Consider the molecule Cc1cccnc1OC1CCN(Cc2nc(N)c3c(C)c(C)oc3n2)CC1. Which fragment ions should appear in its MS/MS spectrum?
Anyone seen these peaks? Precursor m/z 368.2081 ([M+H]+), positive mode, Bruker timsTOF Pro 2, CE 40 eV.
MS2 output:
(135.056; 2)
(149.072; 4)
(176.083; 100)
(205.109; 12)
(228.113; 2)
(259.156; 17)
